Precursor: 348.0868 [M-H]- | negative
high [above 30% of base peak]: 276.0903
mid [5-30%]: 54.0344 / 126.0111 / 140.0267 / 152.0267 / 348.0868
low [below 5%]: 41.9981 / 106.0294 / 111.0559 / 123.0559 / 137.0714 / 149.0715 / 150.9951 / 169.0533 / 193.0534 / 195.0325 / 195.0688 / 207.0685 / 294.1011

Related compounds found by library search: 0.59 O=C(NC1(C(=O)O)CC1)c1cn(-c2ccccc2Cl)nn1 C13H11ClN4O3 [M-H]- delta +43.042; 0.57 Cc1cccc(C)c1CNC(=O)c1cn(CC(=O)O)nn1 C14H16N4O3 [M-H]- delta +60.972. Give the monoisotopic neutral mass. 349.0942. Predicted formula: C15H16ClN5O3. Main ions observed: 152.0267 C8H7ClN-, 140.0267 C7H7ClN-, 126.0111 C6H5ClN-, 54.0344 C3H4N-. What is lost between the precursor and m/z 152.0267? C7H8N4O3. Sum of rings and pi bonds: 10. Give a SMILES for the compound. O=C(O)Cn1cc(C(=O)N2CCN(c3cccc(Cl)c3)CC2)nn1. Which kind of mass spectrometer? Orbitrap ID-X. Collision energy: NCE 15%.
